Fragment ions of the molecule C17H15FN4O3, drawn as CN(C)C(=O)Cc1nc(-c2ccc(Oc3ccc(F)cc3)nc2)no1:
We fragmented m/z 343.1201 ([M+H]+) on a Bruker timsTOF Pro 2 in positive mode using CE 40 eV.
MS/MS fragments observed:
STRONG (> 30 %): [215.0624 231.0568 298.0630 [C15H9FN3O3+]]
MEDIUM (5–30 %): [186.0307 230.0733 [C12H9FN3O+] 271.0757 343.1208 [C17H16FN4O3+]]
WEAK (≤ 5 %): [72.0447 [C3H6NO+] 118.0407 189.0595]
